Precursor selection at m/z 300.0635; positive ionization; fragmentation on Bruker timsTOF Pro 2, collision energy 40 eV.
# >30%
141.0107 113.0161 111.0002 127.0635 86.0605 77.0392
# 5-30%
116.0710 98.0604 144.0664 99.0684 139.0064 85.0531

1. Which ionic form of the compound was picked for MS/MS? [M+H]+
2. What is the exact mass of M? 299.0561
3. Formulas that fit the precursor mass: C13H14ClNO5 (+0.6 ppm), C9H15F2N3O2S2 (-3.9 ppm), C7H9F4N7S (-4.7 ppm), C9H7F2N7O3 (-5.4 ppm), C14H12F3NOS (-9.9 ppm); 53 CHNOPSFCl formulas within 10 ppm
4. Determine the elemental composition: C13H14ClNO5
5. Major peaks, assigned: 141.0107 C7H6ClO+; 127.0635 C6H9NO2+; 113.0161 C6H6Cl+; 111.0002 C6H4Cl+; 86.0605 C4H8NO+
6. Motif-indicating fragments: 77.0392 = phenyl
7. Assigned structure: O=C(O)C1COCCN1C(=O)COc1ccccc1Cl
8. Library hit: 4-[2-(2-chlorophenoxy)acetyl]morpholine-3-carboxylic acid
